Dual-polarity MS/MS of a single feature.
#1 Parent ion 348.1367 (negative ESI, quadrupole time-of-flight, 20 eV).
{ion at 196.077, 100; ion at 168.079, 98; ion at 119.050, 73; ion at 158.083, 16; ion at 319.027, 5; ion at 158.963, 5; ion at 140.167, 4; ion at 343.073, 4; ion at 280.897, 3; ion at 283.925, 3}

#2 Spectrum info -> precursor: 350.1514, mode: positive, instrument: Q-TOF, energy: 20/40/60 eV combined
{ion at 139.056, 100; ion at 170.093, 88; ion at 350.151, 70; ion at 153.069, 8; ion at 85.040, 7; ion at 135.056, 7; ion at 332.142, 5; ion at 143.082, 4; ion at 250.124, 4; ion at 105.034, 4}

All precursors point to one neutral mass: 349.1440 from 348.1367 as [M-H]-; 349.1441 from 350.1514 as [M+H]+.
From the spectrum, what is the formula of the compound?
C17H20FN3O4
Assign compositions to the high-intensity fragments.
from the [M-H]- precursor, 196.077 C10H11FNO2-; 158.083 C7H12NO3-; 119.050 C8H7O-
Structure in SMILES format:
COc1ccc(CCC(=O)NC2COCC2Oc2cn[nH]c2)cc1F
